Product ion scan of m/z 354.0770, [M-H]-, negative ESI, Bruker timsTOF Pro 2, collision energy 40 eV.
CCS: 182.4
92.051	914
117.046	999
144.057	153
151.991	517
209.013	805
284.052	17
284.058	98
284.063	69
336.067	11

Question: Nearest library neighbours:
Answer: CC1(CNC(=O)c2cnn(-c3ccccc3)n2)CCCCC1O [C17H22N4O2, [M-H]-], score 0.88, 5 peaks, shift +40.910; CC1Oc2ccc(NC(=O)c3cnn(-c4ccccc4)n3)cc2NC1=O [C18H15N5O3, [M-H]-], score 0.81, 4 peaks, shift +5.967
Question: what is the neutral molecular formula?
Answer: C17H14ClN5O2
Question: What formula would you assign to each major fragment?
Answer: 284.058 C16H6N5O-, 209.013 C9H6ClN2O2-, 151.991 C7H3ClNO-, 144.057 C8H6N3-, 117.046 C7H5N2-, 92.051 C6H6N-
Question: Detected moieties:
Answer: amide; benzene ring; aryl chloride
Question: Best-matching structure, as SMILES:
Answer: O=C(Nc1ccc(Cl)cc1C(=O)NC)c1cnn(-c2ccccc2)n1
